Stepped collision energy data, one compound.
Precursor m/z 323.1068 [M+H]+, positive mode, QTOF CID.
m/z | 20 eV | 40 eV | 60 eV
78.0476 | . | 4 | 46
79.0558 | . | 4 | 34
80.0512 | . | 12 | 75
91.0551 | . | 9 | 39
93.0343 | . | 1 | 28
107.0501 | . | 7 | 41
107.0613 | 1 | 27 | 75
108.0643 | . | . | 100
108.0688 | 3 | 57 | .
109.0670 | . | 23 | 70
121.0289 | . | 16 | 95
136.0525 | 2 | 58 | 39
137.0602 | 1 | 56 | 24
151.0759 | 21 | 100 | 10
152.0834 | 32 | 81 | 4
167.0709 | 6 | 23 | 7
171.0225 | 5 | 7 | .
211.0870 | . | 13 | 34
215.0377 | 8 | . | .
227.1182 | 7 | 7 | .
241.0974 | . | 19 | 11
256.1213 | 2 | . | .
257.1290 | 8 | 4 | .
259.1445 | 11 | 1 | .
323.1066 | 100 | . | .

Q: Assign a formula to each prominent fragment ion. 152.0834 C9H12O2+; 151.0759 C9H11O2+; 137.0602 C8H9O2+; 136.0525 C8H8O2+; 108.0688 C6H8N2+; 107.0613 C6H7N2+; 107.0501 C7H7O+; 91.0551 C7H7+. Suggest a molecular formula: C15H18N2O4S. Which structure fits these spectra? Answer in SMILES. COc1cc(C)c(S(=O)(=O)Nc2ccc(C)cn2)cc1OC.
